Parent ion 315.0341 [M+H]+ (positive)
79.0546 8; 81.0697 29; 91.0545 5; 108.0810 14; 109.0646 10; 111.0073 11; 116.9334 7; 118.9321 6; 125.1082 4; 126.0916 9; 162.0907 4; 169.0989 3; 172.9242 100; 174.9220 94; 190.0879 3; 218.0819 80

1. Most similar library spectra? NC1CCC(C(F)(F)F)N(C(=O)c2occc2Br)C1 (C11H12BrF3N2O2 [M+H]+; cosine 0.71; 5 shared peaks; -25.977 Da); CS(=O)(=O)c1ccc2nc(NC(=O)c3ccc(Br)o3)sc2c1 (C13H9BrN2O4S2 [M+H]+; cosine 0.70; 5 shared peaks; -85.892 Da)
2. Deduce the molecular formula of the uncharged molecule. C12H15BrN2O3
3. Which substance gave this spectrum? 1-(5-bromofuran-2-carbonyl)-6-methylpiperidine-3-carboxamide
4. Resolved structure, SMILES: CC1CCC(C(N)=O)CN1C(=O)c1ccc(Br)o1
5. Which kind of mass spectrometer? Bruker timsTOF Pro 2
6. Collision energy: 40 eV
7. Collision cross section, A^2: 156.8
